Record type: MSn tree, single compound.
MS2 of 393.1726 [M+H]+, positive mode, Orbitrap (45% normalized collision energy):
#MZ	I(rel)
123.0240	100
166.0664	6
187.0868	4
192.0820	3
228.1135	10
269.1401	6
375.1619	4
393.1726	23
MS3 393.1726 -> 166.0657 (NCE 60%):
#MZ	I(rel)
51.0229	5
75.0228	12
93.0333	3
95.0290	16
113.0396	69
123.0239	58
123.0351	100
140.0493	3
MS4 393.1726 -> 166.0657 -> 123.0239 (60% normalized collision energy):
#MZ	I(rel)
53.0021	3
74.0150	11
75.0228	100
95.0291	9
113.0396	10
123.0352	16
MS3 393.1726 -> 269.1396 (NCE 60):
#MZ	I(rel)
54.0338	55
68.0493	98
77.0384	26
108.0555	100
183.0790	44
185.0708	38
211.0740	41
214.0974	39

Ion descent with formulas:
C22H22FN4O2+ -(C13H13N3O)-> C9H9FNO+ -(C2H5N)-> C7H4FO+
C22H22FN4O2+ -(C7H5FO)-> C15H17N4O+
1. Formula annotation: C22H21FN4O2
2. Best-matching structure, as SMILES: COc1ccc(-c2ccc(N3CCN(C(=O)c4cccc(F)c4)CC3)nn2)cc1
